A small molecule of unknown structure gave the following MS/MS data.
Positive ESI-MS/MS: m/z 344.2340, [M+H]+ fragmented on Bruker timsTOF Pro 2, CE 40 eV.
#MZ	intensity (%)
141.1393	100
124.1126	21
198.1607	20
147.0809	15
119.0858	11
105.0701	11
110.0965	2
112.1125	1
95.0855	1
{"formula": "C20H29N3O2", "groups": "amide, secondary amine, benzene ring, piperidine, pyrrolidine", "smiles": "Cc1ccc(CCC(=O)NCC(=O)N2CCC3(CCNC3)CC2)cc1"}
